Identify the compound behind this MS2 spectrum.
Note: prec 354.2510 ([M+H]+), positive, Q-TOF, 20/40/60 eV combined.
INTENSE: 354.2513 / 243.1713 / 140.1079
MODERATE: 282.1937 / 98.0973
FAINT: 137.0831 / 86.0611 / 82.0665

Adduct [M+H]+ -> M = 354.2510 - 1.0073 = 353.2437 Da
Elemental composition C17H31N5O3 (+2.9 ppm, RDBE 5), picked from 16 formulas within 10 ppm.
Reading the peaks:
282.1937 C13H24N5O2+, loss of C4H8O
243.1713 C12H23N2O3+, loss of C5H9N3
140.1079 C8H14NO+, loss of C9H18N4O2
98.0973 C6H12N+, loss of C11H20N4O3
86.0611 C4H8NO+, loss of C13H24N4O2
Output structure CC(C)n1ncnc1CN1CC(COCC(=O)N(C)C)OC(C)(C)C1, formula C17H31N5O3.
